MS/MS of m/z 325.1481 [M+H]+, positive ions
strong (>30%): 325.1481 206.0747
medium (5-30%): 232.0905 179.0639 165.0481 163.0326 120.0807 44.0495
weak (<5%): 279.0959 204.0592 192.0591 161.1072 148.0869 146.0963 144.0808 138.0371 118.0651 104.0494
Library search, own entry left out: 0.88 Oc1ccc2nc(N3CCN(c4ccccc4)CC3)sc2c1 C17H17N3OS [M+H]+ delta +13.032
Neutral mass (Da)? 324.1409
Candidate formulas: C18H20N4S (-0.1 ppm), C14H23ClF2N2O2 (-2.4 ppm), C20H21ClN2 (+4.6 ppm); 22 CHNOPSFCl formulas within 5 ppm
Which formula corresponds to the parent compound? C18H20N4S
Resolved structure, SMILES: Cc1sc2ncnc(N3CCN(c4ccccc4)CC3)c2c1C
Instrument: Orbitrap ID-X
CE: stepped or merged NCE 20/45/60
